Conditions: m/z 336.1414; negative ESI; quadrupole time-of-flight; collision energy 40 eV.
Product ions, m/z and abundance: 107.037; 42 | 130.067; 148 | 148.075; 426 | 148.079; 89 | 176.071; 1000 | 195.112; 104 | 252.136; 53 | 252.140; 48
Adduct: [M-H]-
Formula: C18H21F2NO3
Name: (3S)-2-[2-(2,2-difluorocyclohexyl)acetyl]-1,2,3,4-tetrahydroisoquinoline-3-carboxylic acid
Smiles: O=C(O)C1Cc2ccccc2CN1C(=O)CC1CCCCC1(F)F
